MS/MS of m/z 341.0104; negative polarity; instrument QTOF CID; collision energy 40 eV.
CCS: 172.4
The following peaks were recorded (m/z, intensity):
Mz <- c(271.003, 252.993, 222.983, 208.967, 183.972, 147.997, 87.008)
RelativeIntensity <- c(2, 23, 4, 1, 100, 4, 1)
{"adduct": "[M-H]-", "formula": "C14H12Cl2N2O4", "smiles": "O=C(O)C1CN(C(=O)c2[nH]c3ccc(Cl)cc3c2Cl)CCO1", "name": "4-(3,5-dichloro-1H-indole-2-carbonyl)morpholine-2-carboxylic acid"}
